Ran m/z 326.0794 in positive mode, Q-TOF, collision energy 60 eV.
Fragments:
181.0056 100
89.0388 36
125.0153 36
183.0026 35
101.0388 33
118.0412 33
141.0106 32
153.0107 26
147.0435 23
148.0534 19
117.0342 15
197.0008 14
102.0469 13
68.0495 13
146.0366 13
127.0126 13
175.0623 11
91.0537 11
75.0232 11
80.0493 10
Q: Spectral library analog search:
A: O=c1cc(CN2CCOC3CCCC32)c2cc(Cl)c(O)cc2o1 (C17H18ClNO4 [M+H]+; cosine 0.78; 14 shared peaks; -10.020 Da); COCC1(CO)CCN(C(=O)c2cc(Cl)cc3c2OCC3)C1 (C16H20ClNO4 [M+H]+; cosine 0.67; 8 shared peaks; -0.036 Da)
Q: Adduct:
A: [M+H]+
Q: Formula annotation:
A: C15H16ClNO5
Q: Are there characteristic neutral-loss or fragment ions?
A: 125.0153 = chlorobenzyl
Q: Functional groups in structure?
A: phenol, alcohol, tertiary amine, benzene ring, pyrrolidine, aryl chloride
Q: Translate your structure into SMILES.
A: O=c1cc(CN2CC(O)CC2CO)c2cc(Cl)c(O)cc2o1
